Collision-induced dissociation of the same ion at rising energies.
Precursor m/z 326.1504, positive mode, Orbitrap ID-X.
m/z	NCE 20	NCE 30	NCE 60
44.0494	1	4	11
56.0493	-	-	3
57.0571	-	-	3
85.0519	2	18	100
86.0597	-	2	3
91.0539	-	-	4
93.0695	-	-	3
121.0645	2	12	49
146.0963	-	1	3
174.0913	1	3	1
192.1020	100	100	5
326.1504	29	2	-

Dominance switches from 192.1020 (C11H14NO2+) to 85.0519 (C4H7NO+) across the collision energy range.
How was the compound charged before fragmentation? [M+H]+
MolecularFormula: C18H19N3O3
Elucidated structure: Cc1ccccc1OCC(=O)NCCn1cc(-c2ccco2)cn1
